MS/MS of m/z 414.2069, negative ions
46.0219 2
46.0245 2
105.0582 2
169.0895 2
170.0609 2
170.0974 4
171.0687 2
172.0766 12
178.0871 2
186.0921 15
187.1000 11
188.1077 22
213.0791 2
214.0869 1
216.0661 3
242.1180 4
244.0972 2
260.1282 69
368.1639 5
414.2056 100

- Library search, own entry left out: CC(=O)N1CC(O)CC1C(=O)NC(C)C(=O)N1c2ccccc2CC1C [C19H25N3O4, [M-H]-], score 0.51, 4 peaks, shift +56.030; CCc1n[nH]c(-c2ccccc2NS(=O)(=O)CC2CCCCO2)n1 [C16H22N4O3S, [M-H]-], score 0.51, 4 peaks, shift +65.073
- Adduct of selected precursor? [M-H]-
- Formulas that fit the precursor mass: C27H29NO3 (-1.4 ppm), C16H31F2N3O7 (+2.8 ppm), C20H29N7OS (-3.0 ppm), C20H34FN3OS2 (+3.5 ppm); 43 CHNOPSFCl formulas within 5 ppm
- Top-ranked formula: C27H29NO3
- Calculated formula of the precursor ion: C27H28NO3-
- Fragment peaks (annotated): 260.1282 C15H18NO3-; 188.1077 C12H14NO-; 186.0921 C12H12NO-
- Structural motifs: ester, ketone, benzene ring
- Compound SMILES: CCOC(=O)C1=C(C)NC2=C(C(=O)CC(C)(C)C2)C1c1ccc(-c2ccccc2)cc1
- Substance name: ITD-1
- MS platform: Orbitrap ID-X, MSn scans merged into one pseudo-MS2
- CE: merged NCE 20/40/45/60
